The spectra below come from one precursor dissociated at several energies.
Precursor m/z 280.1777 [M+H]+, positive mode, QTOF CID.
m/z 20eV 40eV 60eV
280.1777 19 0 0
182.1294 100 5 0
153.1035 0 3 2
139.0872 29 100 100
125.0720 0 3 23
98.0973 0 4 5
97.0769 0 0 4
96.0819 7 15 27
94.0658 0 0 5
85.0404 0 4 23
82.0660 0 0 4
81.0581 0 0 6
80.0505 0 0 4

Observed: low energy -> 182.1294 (C9H16N3O+) base peak; high energy -> 139.0872 (C7H11N2O+) base peak.
{"fragments": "182.1294 C9H16N3O+, 139.0872 C7H11N2O+, 125.0720 C6H9N2O+, 96.0819 C6H10N+, 85.0404 C3H5N2O+", "formula": "C13H21N5O2", "smiles": "CCc1noc(CN2CCC(N3CCNC3=O)CC2)n1"}
